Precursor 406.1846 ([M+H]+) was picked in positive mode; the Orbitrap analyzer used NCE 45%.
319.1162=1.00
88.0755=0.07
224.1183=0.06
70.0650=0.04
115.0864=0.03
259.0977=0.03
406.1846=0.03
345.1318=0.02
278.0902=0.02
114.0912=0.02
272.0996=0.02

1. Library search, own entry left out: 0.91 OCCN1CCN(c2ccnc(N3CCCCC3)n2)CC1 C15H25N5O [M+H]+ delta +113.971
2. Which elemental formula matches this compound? C20H22F3N5O
3. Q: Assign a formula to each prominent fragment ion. 319.1162 C16H14F3N4+; 115.0864 C5H11N2O+; 88.0755 C4H10NO+; 70.0650 C4H8N+
4. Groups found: alcohol, tertiary amine, benzene ring, piperazine, pyrazole, pyrimidine, trifluoromethyl
5. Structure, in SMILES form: Cc1cc(N2CCN(CCO)CC2)n2nc(C(F)(F)F)c(-c3ccccc3)c2n1
